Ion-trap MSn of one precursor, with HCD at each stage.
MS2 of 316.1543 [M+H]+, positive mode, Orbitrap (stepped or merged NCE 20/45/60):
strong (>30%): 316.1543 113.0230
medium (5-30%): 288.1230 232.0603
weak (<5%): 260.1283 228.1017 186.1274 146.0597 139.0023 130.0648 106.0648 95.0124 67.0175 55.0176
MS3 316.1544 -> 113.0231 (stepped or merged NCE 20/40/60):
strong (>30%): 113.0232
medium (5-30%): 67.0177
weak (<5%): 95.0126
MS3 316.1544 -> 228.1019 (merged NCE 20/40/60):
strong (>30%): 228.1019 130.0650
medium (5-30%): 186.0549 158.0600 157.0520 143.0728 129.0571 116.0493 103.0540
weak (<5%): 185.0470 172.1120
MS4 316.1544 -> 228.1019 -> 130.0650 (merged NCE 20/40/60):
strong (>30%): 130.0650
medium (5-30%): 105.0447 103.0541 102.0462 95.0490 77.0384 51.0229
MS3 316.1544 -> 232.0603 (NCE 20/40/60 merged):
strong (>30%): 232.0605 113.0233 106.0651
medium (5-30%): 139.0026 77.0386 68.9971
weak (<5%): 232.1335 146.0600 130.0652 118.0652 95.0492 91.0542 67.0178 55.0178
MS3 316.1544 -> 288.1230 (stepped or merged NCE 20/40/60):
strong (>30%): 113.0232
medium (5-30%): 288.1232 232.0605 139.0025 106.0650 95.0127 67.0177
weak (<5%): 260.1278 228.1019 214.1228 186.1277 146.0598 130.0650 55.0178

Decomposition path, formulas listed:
C18H22NO4+ -(C13H17NO)-> C5H5O3+
C18H22NO4+ -(C4H8O2)-> C14H14NO2+ -(C5H6O2)-> C9H8N+
C18H22NO4+ -(C6H12)-> C12H10NO4+
C18H22NO4+ -(C2H4)-> C16H18NO4+
{"formula": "C18H21NO4", "smiles": "CCCCc1ccc(NC(=O)c2cc(=O)c(OCC)co2)cc1"}
